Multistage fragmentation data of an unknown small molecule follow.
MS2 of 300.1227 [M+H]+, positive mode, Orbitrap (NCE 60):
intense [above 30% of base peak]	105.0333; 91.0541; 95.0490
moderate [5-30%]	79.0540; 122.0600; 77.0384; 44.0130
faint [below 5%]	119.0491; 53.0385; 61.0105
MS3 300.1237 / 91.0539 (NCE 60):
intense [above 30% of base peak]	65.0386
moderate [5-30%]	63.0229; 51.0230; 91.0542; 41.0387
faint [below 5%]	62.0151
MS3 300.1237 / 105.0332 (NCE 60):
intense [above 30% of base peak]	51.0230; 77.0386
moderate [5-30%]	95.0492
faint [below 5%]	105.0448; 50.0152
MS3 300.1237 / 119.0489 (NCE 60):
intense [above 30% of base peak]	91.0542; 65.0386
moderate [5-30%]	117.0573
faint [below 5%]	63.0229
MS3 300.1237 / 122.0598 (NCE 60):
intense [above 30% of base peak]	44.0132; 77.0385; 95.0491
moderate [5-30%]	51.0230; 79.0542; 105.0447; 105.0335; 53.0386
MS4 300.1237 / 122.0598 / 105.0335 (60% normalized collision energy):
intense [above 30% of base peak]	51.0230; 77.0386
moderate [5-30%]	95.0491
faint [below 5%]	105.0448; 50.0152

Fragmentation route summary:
C17H18NO4+, minus C10H11NO4 gives C7H7+
C17H18NO4+, minus C10H13NO3 gives C7H5O+
C17H18NO4+, minus C9H11NO3 gives C8H7O+
C17H18NO4+, minus C10H10O3 gives C7H8NO+, minus H3N gives C7H5O+
Q: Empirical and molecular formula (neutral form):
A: C17H17NO4
Q: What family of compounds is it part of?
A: Benzoic acids and derivatives
Q: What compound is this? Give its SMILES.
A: COC(=O)C(O)C(NC(=O)c1ccccc1)c1ccccc1
